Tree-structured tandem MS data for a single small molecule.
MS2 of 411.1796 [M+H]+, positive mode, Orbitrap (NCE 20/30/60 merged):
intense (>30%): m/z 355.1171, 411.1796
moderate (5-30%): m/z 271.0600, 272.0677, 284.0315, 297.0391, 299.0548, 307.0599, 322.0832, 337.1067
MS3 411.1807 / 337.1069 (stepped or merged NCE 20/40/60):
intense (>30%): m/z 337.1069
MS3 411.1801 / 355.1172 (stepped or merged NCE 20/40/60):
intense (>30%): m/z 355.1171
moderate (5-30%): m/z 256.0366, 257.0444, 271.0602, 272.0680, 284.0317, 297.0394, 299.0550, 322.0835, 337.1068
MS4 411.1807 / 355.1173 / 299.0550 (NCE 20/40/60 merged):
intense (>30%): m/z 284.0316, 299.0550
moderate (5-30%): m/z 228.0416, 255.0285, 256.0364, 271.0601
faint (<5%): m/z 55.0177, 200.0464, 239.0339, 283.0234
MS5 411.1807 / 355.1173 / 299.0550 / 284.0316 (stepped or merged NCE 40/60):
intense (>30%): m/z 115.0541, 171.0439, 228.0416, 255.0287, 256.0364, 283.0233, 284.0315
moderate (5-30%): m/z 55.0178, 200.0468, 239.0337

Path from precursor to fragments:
C24H27O6+, minus C4H10O gives C20H17O5+
C24H27O6+, minus C4H8 gives C20H19O6+, minus C4H8 gives C16H11O6+, minus CH3 gives C15H8O6+
{"formula": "C24H26O6", "class": "Organoheterocyclic compounds / Benzopyrans", "name": "1-Isomangostin", "smiles": "COc1c(O)cc2oc3cc(O)c4c(c3c(=O)c2c1CC=C(C)C)OC(C)(C)CC4", "reported_from": "Garcinia mangostana"}
